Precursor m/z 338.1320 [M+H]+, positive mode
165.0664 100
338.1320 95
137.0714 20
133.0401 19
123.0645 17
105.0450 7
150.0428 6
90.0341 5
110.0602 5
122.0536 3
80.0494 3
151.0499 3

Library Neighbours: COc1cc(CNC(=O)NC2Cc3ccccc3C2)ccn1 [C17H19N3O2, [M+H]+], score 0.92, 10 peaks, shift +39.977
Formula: C16H17F2N3O3
Precursor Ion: C16H18F2N3O3+
Smiles: COc1cc(CNC(=O)NCCOc2ccc(F)c(F)c2)ccn1
Name: 1-[2-(3,4-difluorophenoxy)ethyl]-3-[(2-methoxypyridin-4-yl)methyl]urea
Instrument: Bruker timsTOF Pro 2
Collision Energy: stepped 20/40/60 eV
Ccs: 168.6
